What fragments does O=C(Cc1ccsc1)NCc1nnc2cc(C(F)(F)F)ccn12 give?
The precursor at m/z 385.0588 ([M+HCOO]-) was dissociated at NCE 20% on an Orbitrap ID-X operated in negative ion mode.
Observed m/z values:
major (above 30% of base peak): 339.053 [C14H10F3N4OS-]. moderate (5-30%): 241.034 242.041. minor (below 5%): 44.998 112.985.
